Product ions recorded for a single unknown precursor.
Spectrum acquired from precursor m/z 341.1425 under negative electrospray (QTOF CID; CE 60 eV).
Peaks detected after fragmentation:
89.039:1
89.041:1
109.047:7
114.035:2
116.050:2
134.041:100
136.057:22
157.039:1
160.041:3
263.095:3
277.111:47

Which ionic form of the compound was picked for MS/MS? [M-H]-
Suggest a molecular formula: C18H19FN4O2
Structural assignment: CC(C)(C)c1ncc(NC(=O)C(=O)N2CCc3cccc(F)c32)cn1
